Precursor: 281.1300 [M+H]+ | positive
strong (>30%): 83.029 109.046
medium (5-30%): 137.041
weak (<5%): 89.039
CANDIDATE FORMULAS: C15H21O3P (-0.4 ppm), C14H17FN2O3 (+1.4 ppm), C11H18F2N2O4 (-2.6 ppm), C12H22FO4P (-4.5 ppm); 24 CHNOPSFCl formulas within 10 ppm
FORMULA: C14H17FN2O3
FRAGMENTS: 137.041 C8H6FO+; 109.046 C7H6F+
SMILES: Cc1cc(F)cc(C(=O)N2CCCC(O)(C(N)=O)C2)c1
NAME: 1-(3-fluoro-5-methylbenzoyl)-3-hydroxypiperidine-3-carboxamide
INSTRUMENT: Bruker timsTOF Pro 2
COLLISION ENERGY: 60 eV
CCS: 162.0
